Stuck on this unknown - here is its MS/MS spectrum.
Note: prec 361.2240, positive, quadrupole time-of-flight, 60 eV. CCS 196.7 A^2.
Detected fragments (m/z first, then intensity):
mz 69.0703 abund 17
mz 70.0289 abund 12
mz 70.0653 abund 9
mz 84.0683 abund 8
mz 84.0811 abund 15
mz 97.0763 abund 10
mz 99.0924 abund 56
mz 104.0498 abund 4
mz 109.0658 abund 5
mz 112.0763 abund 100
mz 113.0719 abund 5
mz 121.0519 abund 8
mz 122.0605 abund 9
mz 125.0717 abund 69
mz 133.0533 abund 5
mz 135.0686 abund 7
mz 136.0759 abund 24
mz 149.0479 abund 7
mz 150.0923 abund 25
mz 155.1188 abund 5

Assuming [M+H]+, what neutral mass results? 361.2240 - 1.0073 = 360.2167 Da.
Mass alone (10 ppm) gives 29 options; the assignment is C19H28N4O3, error +1.6 ppm, RDBE 8.
The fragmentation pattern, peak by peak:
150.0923 C9H12NO+, loss of C10H17N3O2
136.0759 C8H10NO+, loss of C11H19N3O2
125.0717 C6H9N2O+, loss of C13H20N2O2
112.0763 C6H10NO+, loss of C13H19N3O2
99.0924 C5H11N2+, loss of C14H18N2O3
Fragment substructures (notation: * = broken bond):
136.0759 *CC(=O)Nc1ccc(*)cc1
112.0763 *C(=O)N1CCCCC1
99.0924 *CN1CCN(*)CC1
With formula C19H28N4O3, the structure that explains the spectrum is COc1ccc(NC(=O)CN2CCN(C(=O)N3CCCCC3)CC2)cc1.
